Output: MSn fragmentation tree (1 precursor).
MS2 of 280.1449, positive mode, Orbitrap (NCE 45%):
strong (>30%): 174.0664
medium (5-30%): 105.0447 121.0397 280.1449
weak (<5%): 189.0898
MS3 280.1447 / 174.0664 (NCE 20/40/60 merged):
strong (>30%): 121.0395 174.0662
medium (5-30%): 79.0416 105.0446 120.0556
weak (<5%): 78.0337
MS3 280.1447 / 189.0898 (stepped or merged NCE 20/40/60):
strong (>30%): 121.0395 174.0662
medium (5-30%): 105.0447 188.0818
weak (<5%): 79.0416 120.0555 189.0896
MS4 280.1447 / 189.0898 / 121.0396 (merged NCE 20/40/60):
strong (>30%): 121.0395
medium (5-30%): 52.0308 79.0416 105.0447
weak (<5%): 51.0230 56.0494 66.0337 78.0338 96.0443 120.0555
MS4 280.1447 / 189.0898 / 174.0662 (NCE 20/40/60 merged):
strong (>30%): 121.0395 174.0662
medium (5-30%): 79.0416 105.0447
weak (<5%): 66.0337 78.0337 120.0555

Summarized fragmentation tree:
C17H18N3O+, minus C8H10 gives C9H8N3O+
C17H18N3O+, minus C7H7 gives C10H11N3O+, minus C4H6N gives C6H5N2O+
C17H18N3O+, minus C7H7 gives C10H11N3O+, minus CH3 gives C9H8N3O+
1. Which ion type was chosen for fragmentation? [M+H]+
2. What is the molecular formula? C17H17N3O
3. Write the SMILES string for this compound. CCC(Cc1ccccc1)c1nc(-c2cccnc2)no1
